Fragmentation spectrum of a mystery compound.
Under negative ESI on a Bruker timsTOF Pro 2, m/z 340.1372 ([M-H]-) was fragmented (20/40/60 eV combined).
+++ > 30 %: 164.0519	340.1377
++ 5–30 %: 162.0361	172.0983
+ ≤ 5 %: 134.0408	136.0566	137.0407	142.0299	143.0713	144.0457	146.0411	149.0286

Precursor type [M-H]-; M(neutral) = 340.1372 + 1.0073 = 341.1445 Da.
Taking C17H21F2NO4 from the 48 candidates at 10 ppm (+1.8 ppm error, RDBE 7).
Explaining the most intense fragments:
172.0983 C8H14NO3-, loss of C9H6F2O
164.0519 C9H7FNO-, loss of C8H13FO3
162.0361 C9H5FNO-, loss of C8H15FO3
146.0411 C9H5FN-, loss of C8H15FO4
136.0566 C8H7FN-, loss of C9H13FO4
134.0408 C8H5FN-, loss of C9H15FO4
Likely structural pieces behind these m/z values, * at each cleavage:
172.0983 *NCC(C(=O)O)C1CCOCC1
Verdict: 3-[3-(2,4-difluorophenyl)propanamido]-2-(oxan-4-yl)propanoic acid, formula C17H21F2NO4, SMILES C1COCCC1C(CNC(=O)CCc1ccc(F)cc1F)C(=O)O.
